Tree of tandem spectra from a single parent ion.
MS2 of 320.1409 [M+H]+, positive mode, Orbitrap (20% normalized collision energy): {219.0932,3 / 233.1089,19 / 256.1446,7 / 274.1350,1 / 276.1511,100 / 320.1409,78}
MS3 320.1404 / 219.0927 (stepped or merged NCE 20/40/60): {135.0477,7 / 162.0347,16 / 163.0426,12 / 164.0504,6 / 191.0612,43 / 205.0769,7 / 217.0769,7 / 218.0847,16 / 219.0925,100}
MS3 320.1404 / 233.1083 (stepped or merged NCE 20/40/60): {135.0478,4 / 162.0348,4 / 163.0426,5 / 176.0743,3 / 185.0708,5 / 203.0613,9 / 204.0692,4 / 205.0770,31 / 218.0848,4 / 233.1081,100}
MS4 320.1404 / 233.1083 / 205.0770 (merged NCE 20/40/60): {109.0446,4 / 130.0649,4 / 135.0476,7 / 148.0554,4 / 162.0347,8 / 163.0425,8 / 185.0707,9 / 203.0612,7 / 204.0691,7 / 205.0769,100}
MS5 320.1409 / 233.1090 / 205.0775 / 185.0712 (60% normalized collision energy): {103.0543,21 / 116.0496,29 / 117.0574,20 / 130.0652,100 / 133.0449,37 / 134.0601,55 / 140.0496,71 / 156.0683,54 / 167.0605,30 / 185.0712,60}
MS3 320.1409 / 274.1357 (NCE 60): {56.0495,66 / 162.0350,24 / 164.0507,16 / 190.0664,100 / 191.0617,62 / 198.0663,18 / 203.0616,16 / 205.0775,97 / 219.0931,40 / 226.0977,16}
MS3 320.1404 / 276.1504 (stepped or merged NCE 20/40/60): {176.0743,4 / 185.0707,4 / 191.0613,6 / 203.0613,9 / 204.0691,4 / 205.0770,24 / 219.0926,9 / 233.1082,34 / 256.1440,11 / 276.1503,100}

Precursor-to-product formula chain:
C16H19FN3O3+, minus C4H7NO2 gives C12H12FN2O+
C16H19FN3O3+, minus C3H5NO2 gives C13H14FN2O+, minus C2H4 gives C11H10FN2O+, minus FH gives C11H9N2O+
C16H19FN3O3+, minus CH2O2 gives C15H17FN3O+
C16H19FN3O3+, minus CO2 gives C15H19FN3O+
FORMULA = C16H18FN3O3
NAME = norfloxacin
SMILES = CCn1cc(C(=O)O)c(=O)c2cc(F)c(N3CCNCC3)cc21
